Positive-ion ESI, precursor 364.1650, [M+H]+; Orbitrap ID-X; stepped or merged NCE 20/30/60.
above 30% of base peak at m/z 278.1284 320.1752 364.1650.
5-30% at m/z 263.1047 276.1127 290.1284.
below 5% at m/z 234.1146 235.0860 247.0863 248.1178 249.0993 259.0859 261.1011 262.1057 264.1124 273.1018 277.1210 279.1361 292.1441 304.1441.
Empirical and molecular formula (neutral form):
C21H21N3O3
What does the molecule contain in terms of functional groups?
carboxylic acid, benzene ring, pyridine
Suggested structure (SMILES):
CNc1ncc(-c2ccc3c(=O)c(C(=O)O)cn(C4CC4)c3c2C)cc1C
Name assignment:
Ozenoxacin
